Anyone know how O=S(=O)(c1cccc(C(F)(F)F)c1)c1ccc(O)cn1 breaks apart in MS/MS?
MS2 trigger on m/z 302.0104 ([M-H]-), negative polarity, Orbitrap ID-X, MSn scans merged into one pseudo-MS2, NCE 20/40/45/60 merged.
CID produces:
(66.0349,0.12) (C4H4N-);(73.0083,0.08) (C6H-);(94.0296,0.67) (C5H4NO-);(109.0166,0.24);(145.0267,0.17) (C7H4F3-);(161.0217,0.33);(190.0472,0.08);(210.0533,0.40);(211.0373,0.06);(218.0416,0.06);(238.0481,0.54);(302.0108,1.00) (C12H7F3NO3S-)
